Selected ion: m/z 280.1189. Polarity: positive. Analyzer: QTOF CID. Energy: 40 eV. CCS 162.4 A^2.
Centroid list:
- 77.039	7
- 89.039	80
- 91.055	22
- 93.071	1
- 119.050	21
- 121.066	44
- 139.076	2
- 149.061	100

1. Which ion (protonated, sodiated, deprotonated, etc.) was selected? [M+H]+
2. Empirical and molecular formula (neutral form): C14H17NO5
3. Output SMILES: c1ccc(C(=O)N2CCOC(C(=O)O)C2)cc1COC
